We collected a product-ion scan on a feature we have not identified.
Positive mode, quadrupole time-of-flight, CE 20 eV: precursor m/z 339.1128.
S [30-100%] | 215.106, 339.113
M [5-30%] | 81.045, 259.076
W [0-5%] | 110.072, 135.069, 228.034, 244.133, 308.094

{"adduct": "[M+H]+", "neutral_mass": "338.1049", "precursor_ion": "C14H19N4O4S+", "fragments": "259.076 C10H15N2O4S+, 228.034 C9H10NO4S+, 81.045 C4H5N2+", "formula": "C14H18N4O4S", "rdbe": "8", "groups": "amide; sulfonamide; benzene ring; imidazole", "smiles": "CON(C)S(=O)(=O)c1ccc(C(=O)N(C)Cc2ncc[nH]2)cc1"}
